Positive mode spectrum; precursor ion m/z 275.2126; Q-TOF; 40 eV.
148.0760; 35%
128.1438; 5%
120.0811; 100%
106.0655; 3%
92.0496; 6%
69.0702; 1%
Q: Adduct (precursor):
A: [M+H]+
Q: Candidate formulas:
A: C14H27FN2O2 (-1.2 ppm), C17H26N2O (+3.0 ppm), C16H31ClO (-3.7 ppm), C10H23FN8 (+8.6 ppm); 6 CHNOPSFCl formulas within 10 ppm
Q: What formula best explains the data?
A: C17H26N2O
Q: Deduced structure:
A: CC(C)C1CCCCN1C(=O)CCCc1ccccn1
